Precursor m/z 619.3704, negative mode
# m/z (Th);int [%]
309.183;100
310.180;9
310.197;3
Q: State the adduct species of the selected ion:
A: [2M-H]-
Q: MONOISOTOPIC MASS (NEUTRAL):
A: 310.1893
Q: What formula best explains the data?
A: C16H26N2O4
Q: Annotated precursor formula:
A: C32H51N4O8-
Q: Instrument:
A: Bruker timsTOF Pro 2
Q: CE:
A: 20 eV
Q: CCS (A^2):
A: 250.4
